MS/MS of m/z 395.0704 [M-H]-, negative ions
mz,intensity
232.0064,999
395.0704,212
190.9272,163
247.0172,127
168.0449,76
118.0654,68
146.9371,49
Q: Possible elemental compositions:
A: C12H12N8O8 (-0.3 ppm), C20H16N2O5S (-0.8 ppm), C14H17N6O4PS (+1.8 ppm), C22H18Cl2N2O (-4.9 ppm); 113 CHNOPSFCl formulas within 5 ppm
Q: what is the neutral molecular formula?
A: C20H16N2O5S
Q: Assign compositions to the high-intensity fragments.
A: 247.0172 C11H7N2O3S-, 232.0064 C11H6NO3S-, 168.0449 C11H6NO-, 118.0654 C8H8N-
Q: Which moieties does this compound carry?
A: carboxylic acid; lactam; sulfonamide; benzene ring
Q: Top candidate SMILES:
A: O=C1Nc2ccc(S(=O)(=O)NC(Cc3ccccc3)C(=O)O)c3cccc1c23
Q: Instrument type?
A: Orbitrap ID-X
Q: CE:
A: 20% (normalized)
